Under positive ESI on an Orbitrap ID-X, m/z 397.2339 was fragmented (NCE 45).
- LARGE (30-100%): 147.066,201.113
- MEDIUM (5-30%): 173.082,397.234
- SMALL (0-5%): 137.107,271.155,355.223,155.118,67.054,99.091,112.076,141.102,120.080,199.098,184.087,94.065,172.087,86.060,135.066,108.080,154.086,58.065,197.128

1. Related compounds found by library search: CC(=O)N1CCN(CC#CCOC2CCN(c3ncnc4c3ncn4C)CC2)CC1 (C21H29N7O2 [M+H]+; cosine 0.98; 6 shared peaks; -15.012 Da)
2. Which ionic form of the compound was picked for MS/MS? [M+H]+
3. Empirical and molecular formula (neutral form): C21H28N6O2
4. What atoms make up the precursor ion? C21H29N6O2+
5. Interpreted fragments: 201.113 C11H13N4+; 173.082 C9H9N4+; 147.066 C7H7N4+; 137.107 C8H13N2+
6. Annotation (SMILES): c1cnn2ccnc(N3CCC(OCC#CCN4CCN(C(C)=O)CC4)CC3)c12
